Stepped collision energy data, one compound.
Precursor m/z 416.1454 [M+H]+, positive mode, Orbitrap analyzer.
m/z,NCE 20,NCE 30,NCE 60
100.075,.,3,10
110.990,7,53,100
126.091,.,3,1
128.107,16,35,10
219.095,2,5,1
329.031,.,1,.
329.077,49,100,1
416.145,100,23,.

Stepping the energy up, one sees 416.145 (C21H26N3O2S2+) lose its lead to 110.990 (C5H3OS+).
Main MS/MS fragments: 329.077 C17H17N2OS2+, 128.107 C7H14NO+, 110.990 C5H3OS+, 100.075 C5H10NO+
Composition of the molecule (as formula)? C21H25N3O2S2
Structural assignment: CCc1ccc2nc(N(CCCN3CCOCC3)C(=O)c3cccs3)sc2c1
